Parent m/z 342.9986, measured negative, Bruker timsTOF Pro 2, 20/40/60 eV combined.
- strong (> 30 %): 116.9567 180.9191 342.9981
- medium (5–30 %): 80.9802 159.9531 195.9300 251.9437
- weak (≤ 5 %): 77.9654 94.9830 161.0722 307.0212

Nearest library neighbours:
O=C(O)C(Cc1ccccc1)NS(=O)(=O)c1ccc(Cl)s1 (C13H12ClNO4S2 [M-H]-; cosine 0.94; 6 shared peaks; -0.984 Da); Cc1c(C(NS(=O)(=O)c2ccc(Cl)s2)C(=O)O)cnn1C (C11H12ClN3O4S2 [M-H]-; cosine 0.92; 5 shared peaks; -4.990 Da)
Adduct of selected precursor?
[M-H]-
Elemental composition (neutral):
C13H13ClN2O3S2
Can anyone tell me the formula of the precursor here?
C13H12ClN2O3S2-
Annotate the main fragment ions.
195.9300 C4H3ClNO2S2-; 180.9191 C4H2ClO2S2-; 159.9531 C4H2NO2S2-; 116.9567 C4H2ClS-; 80.9802 C4HS-
Structure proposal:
NC(=O)C(Cc1ccccc1)NS(=O)(=O)c1ccc(Cl)s1
